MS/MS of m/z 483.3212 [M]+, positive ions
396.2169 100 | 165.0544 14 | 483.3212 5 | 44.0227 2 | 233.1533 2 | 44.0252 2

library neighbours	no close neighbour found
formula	C29H43N2O4+
fragments	396.2169 C24H30NO4+
smiles	CCCCCCCCOc1ccccc1C(=O)Nc1ccc(C(=O)OCC[N+](C)(CC)CC)cc1
name	Otilonium
instrument	Orbitrap ID-X
collision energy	30% (normalized)
